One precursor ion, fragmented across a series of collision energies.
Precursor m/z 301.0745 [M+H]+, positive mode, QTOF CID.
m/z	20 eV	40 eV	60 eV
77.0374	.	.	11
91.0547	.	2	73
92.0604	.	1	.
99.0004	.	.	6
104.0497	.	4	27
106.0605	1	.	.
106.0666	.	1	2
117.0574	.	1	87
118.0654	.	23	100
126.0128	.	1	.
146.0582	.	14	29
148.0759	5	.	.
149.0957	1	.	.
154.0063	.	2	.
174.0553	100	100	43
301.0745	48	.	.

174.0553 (C10H8NO2+) rules the low-energy spectrum, and 118.0654 (C8H8N+) rules the high-energy one.
Annotated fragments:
174.0553 C10H8NO2+, 118.0654 C8H8N+, 117.0574 C8H7N+, 104.0497 C7H6N+, 91.0547 C7H7+
Molecular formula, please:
C16H13ClN2O2
Connectivity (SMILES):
O=C1CCc2cc(C(=O)Nc3ccc(Cl)cc3)ccc2N1
